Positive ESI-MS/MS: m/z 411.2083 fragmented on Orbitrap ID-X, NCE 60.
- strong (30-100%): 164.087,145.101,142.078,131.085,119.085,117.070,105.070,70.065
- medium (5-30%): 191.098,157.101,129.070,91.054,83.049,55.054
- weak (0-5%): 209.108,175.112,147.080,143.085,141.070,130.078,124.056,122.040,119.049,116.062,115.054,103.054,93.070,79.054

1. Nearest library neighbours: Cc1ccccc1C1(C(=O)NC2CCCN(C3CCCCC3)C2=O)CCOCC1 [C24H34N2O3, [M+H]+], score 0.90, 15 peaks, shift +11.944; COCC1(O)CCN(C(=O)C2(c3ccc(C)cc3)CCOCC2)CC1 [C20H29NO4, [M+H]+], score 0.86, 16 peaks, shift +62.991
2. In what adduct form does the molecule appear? [M+H]+
3. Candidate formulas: C24H27FN2O3 (+1.1 ppm), C22H32FO4P (-2.9 ppm), C15H32FN6O2PS (-4.6 ppm); 48 CHNOPSFCl formulas within 5 ppm
4. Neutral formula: C24H27FN2O3
5. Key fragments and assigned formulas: 164.087 C10H11FN+, 131.085 C10H11+, 105.070 C8H9+
6. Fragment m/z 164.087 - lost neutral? C14H17NO3
7. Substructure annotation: amide; lactam; benzene ring; aryl fluoride
8. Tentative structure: Cc1ccccc1C1(C(=O)NC2CCCN(c3ccccc3F)C2=O)CCOCC1
